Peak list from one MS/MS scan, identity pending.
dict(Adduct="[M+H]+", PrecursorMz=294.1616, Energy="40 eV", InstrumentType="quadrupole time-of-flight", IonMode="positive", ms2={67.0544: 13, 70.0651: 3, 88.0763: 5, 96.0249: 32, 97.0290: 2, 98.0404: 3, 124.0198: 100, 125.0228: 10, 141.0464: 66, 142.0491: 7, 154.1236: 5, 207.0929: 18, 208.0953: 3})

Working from [M+H]+: M = 294.1616 - 1.0073 = 293.1543 Da.
Got 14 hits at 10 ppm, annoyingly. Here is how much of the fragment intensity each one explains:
C8H20FN9S -1.1 ppm, 90%
C15H20FN3O2 +1.3 ppm, 96%
C10H21ClFN7 +4.2 ppm, 79%
C18H19N3O +5.2 ppm, 80%
C10H23N5O3S +7.4 ppm, 57%
Only C15H20FN3O2 explains m/z 154.1236, assigning it to C9H16NO+; C8H20FN9S does not.
Consensus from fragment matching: C15H20FN3O2 (+1.3 ppm error, RDBE 7).
Candidate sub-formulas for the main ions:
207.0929 C11H12FN2O+, loss of C4H9NO
141.0464 C6H6FN2O+, loss of C9H15NO
124.0198 C6H3FNO+, loss of C9H18N2O
96.0249 C5H3FN+, loss of C10H18N2O2
67.0544 C5H7+, loss of C10H14FN3O2
The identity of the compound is O=C(NC1CCCC1N1CCC(O)C1)c1cncc(F)c1, formula C15H20FN3O2.
